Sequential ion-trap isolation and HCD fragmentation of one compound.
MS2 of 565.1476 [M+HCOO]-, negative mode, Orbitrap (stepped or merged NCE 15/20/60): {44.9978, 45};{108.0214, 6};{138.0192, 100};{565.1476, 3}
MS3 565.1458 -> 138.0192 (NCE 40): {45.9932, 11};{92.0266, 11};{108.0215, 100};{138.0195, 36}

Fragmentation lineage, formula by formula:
C28H25N2O11- -(C22H21NO8)-> C6H4NO3-
{"formula": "C27H24N2O9", "class": "Organoheterocyclic compounds / Benzodioxoles", "smiles": "C1Oc2ccc(C(O)(c3ccc4c(c3)OCO4)C3CCN(C(=O)Oc4ccc([N+](=O)[O-])cc4)CC3)cc2O1"}
